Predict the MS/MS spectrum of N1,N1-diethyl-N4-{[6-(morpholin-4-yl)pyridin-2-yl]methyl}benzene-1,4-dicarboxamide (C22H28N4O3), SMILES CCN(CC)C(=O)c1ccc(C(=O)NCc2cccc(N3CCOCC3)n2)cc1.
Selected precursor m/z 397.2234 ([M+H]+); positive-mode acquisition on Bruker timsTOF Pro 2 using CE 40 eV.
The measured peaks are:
n|m/z|rel_int
1|105.0341|0.08
2|105.0703|0.03
3|133.0764|0.02
4|148.1128|0.03
5|176.1060|0.03
6|177.1034|0.21
7|204.1026|1.00
8|397.2250|0.07
CCS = 208.3
